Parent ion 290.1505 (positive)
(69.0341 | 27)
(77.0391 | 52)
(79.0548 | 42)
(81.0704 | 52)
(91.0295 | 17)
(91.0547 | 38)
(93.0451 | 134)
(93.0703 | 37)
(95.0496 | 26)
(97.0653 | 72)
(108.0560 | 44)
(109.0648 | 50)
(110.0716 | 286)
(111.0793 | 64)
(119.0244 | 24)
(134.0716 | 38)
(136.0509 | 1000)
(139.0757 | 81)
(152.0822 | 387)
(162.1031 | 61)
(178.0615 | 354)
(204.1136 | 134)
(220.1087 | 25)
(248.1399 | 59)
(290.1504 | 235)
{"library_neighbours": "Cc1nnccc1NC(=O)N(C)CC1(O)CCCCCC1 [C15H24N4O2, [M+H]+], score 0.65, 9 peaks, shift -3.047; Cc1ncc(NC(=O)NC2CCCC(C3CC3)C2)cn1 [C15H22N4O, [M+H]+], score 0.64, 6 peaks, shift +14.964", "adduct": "[M+H]+", "neutral_mass": "289.1426", "formula": "C15H19N3O3", "precursor_ion": "C15H20N3O3+", "fragments": "204.1136 C11H14N3O+; 178.0615 C8H8N3O2+; 152.0822 C7H10N3O+; 139.0757 C8H11O2+; 136.0509 C6H6N3O+; 110.0716 C5H8N3+; 97.0653 C6H9O+; 93.0451 C5H5N2+", "rdbe": "8", "groups": "amide, pyridine", "smiles": "CC(=O)Nc1cccnc1NC(=O)C1CCOC1C1CC1", "instrument": "Bruker timsTOF Pro 2", "collision_energy": "20/40/60 eV combined", "ccs": "165.8"}
